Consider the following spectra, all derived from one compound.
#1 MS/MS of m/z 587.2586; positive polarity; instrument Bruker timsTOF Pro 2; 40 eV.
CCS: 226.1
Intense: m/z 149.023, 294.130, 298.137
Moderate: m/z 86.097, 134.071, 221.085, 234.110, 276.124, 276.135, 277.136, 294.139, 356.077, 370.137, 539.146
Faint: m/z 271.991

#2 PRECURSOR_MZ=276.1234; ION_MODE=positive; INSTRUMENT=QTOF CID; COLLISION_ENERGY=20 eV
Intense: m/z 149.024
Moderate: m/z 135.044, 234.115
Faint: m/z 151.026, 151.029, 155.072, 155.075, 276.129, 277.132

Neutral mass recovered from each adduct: 293.1257 from 587.2586 as [2M+H]+, 293.1267 from 276.1234 as [M+H-H2O]+.
Provide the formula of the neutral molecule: C15H19NO5. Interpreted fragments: from the [2M+H]+ precursor, 276.124 C15H18NO4+, 234.110 C13H16NO3+, 149.023 C8H5O3+, 86.097 C5H12N+. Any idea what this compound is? 3-[1-(1,3-dioxaindan-4-yl)-N-(2-methylpropyl)formamido]propanoic acid. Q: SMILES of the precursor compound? c1cc2c(c(C(=O)N(CCC(=O)O)CC(C)C)c1)OCO2.
